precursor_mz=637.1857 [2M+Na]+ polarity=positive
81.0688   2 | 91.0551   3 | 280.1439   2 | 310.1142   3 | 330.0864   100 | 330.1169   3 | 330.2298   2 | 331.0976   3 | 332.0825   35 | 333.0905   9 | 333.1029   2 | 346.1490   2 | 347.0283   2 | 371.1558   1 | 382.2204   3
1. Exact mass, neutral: 307.0975
2. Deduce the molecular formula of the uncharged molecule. C16H18ClNO3
3. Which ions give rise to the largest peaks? 330.0864 C16H18ClNNaO3+
4. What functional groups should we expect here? carboxylic acid; amide; benzene ring; piperidine; aryl chloride
5. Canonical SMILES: Cc1cc(Cl)ccc1C(=O)N1CCC2(CC1)CC2C(=O)O
6. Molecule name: 6-(4-chloro-2-methylbenzoyl)-6-azaspiro[2.5]octane-1-carboxylic acid
7. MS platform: Bruker timsTOF Pro 2
8. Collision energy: 20/40/60 eV combined
9. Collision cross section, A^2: 246.3
